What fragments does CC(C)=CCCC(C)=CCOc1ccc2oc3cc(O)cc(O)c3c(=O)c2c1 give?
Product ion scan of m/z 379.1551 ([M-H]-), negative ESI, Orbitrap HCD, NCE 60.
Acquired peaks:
+++ [>30%] | 214.026	242.021
++ [5-30%] | 158.037	172.016	186.032
+ [<5%] | 142.042	144.021	170.037	185.024	198.031	200.011	213.018
